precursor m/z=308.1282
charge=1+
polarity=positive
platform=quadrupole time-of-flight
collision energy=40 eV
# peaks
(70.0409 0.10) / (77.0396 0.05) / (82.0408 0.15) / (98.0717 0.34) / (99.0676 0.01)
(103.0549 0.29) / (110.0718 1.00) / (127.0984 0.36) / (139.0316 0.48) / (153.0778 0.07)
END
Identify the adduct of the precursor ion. [M+H]+. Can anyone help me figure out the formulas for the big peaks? 153.0778 C6H9N4O+, 139.0316 C8H8Cl+, 127.0984 C5H11N4+, 110.0718 C5H8N3+, 103.0549 C8H7+, 98.0717 C4H8N3+, 82.0408 C3H4N3+, 70.0409 C2H4N3+. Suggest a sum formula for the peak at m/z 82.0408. C3H4N3+. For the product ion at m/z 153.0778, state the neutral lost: C8H10ClN. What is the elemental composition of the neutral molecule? C14H18ClN5O. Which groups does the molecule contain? urea, benzene ring, aryl chloride. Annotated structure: CCn1ncnc1CNC(=O)NC(C)c1ccc(Cl)cc1. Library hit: 1-[(1R)-1-(4-chlorophenyl)ethyl]-3-[(1-ethyl-1H-1,2,4-triazol-5-yl)methyl]urea.
